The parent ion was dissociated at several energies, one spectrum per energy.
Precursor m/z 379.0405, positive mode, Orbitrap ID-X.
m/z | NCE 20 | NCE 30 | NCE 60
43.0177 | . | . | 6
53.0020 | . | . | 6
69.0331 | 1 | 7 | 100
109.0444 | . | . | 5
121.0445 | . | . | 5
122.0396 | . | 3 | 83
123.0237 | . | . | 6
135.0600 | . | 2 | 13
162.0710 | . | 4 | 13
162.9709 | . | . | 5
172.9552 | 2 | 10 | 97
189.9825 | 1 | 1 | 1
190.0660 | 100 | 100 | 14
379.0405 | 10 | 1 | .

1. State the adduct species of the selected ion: [M+H]+
2. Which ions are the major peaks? 190.0660 C11H9FNO+; 172.9552 C7H3Cl2O+; 162.0710 C10H9FN+
3. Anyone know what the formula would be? C18H13Cl2FN2O2
4. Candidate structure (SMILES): O=C(NCCc1coc(-c2ccc(F)cc2)n1)c1cccc(Cl)c1Cl
